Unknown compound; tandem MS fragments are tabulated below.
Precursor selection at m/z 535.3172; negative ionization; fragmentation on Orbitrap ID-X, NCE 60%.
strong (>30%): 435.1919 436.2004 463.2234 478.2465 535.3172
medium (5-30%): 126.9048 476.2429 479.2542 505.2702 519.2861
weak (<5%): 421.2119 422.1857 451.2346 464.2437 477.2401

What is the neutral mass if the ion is [M-H]-? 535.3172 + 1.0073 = 536.3245 Da.
The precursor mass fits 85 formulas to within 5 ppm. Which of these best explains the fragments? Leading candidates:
C31H50FO2PS -1.6 ppm, 89%
C25H44N8O3S -2.3 ppm, 93%
C33H40N6O -3.5 ppm, 96%
Result: C33H40N6O explains the most MS/MS signal at -3.5 ppm, RDBE 17.
Proposed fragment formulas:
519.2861 C32H35N6O-, loss of CH4
505.2702 C31H33N6O-, loss of C2H6
479.2542 C29H31N6O-, loss of butene (C4H8)
478.2465 C29H30N6O-, loss of C4H9
476.2429 C30H30N5O-, loss of C3H9N
463.2234 C28H27N6O-, loss of C5H12
422.1857 C25H22N6O-, loss of C8H17
Interpreted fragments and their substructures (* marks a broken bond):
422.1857 *c1cc(-c2nc3ccc(-c4nc5ccc(N6CCN(C)CC6)cc5[nH]4)cc3[nH]2)cc(*)c1O
What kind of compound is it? Phenylbenzimidazoles
The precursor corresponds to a C33H40N6O species with structure CN1CCN(c2ccc3nc(-c4ccc5nc(-c6cc(C(C)(C)C)c(O)c(C(C)(C)C)c6)[nH]c5c4)[nH]c3c2)CC1.
